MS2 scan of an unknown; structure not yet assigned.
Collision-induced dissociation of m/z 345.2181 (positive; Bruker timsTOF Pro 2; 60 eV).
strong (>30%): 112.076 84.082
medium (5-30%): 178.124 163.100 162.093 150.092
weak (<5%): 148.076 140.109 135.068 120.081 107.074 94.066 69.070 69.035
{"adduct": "[M+H]+", "formula": "C20H28N2O3", "smiles": "CCC(=O)N1CCCC(C(=O)N2CCCc3c(C)ccc(OC)c32)C1"}
